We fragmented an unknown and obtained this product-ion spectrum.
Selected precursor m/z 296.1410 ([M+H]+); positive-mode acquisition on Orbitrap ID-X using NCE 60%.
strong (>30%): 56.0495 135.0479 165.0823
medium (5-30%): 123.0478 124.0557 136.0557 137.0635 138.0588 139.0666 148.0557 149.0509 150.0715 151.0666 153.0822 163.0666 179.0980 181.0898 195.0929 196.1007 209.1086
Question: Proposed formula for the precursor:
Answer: C14H19FN3O3+
Question: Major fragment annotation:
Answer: 165.0823 C9H10FN2+; 135.0479 C8H6FN+; 56.0495 C3H6N+
Question: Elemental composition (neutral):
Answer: C14H18FN3O3
Question: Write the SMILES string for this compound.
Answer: NCC1CN(c2ccc(N3CCOCC3)c(F)c2)C(=O)O1
